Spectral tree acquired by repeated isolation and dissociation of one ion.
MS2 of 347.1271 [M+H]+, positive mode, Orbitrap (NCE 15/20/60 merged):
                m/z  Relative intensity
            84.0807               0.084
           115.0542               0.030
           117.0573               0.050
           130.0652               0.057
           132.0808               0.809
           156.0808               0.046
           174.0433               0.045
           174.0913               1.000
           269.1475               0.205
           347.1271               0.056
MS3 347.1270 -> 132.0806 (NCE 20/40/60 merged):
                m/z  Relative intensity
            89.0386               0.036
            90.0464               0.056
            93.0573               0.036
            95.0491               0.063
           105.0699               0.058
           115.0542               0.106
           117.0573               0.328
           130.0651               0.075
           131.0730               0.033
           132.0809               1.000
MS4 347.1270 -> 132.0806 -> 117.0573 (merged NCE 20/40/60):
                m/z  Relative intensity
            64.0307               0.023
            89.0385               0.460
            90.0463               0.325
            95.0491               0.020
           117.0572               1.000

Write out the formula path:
C17H20ClN4O2+ -(C8H10ClN3O2)-> C9H10N+ -(CH3)-> C8H7N+
{"formula": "C17H19ClN4O2", "smiles": "CC(=O)N1CCC(NC(=O)CCn2cc(Cl)cn2)c2ccccc21"}
